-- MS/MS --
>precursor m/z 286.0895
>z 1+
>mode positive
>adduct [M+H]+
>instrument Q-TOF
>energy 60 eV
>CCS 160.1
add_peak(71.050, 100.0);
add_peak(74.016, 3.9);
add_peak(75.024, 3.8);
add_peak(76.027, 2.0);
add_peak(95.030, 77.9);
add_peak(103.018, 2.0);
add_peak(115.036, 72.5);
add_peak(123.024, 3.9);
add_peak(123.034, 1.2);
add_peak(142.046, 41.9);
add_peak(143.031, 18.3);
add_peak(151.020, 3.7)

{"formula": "C13H13F2NO4", "smiles": "O=C(NC(C(=O)O)c1cc(F)ccc1F)C1CCCO1"}
